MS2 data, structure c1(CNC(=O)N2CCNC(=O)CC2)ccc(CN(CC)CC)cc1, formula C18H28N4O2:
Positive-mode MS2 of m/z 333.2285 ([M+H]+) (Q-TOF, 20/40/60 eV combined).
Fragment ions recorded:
mass=333.229, height=63
mass=260.140, height=4
mass=146.061, height=100
mass=120.081, height=7
mass=119.057, height=12
mass=118.066, height=4
mass=99.056, height=25
mass=98.061, height=3
mass=91.055, height=12
mass=86.061, height=7
Collision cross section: 173.0
